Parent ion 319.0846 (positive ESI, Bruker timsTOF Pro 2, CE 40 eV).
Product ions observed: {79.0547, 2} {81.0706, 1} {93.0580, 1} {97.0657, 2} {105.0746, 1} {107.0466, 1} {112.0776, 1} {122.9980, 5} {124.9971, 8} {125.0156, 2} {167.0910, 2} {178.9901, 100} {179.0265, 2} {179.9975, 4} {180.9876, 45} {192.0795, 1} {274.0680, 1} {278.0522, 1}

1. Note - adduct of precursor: [M+H-H2O]+
2. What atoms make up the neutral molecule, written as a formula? C16H17ClN2O4
3. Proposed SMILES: Clc1ccc2oc(C(=O)N3CCCC(O)(CC(N)=O)C3)cc2c1
